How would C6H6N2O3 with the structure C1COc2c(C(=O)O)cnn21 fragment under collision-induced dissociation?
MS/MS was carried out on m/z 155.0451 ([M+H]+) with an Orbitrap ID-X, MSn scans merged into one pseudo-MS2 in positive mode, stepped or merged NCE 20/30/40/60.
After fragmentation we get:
# s (above 30% of base peak)
155.0450 [C6H7N2O3+]
# m (5-30%)
42.0337 68.0128 69.0445 [C3H5N2+] 83.0601 [C4H7N2+] 111.0188 [C4H3N2O2+] 111.0552 [C5H7N2O+] 137.0345 [C6H5N2O2+]
